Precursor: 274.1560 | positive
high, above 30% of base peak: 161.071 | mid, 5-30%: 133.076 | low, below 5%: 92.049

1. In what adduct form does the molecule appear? [M+H]+
2. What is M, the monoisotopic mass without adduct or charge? 273.1477
3. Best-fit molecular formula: C15H19N3O2
4. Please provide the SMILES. Cn1c(=O)n(CC(=O)NC2CCCC2)c2ccccc21
5. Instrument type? Bruker timsTOF Pro 2
6. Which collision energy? 40 eV
